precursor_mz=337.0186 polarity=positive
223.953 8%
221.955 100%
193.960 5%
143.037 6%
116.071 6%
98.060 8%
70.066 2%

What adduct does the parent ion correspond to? [M+H]+
Top-ranked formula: C14H13BrN2O3
Precursor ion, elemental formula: C14H14BrN2O3+
Interpreted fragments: 221.955 C9H5BrNO+; 193.960 C8H5BrN+; 143.037 C9H5NO+; 116.071 C5H10NO2+; 98.060 C5H8NO+
Candidate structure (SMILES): O=C(O)C1CCN(C(=O)c2c[nH]c3ccc(Br)cc23)C1
MS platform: Bruker timsTOF Pro 2
CE: 40 eV
CCS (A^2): 169.7
